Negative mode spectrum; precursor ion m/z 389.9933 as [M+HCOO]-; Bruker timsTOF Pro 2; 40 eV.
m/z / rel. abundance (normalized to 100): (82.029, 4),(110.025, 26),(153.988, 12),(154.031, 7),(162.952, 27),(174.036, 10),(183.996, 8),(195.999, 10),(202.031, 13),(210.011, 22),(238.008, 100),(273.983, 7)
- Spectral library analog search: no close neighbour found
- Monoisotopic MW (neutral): 344.9946
- Neutral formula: C12H9Cl2F4NO2
- What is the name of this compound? 1-(2,4-dichloro-5-fluorobenzoyl)-3-(trifluoromethyl)pyrrolidin-3-ol
- Deduced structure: O=C(c1cc(F)c(Cl)cc1Cl)N1CCC(O)(C(F)(F)F)C1
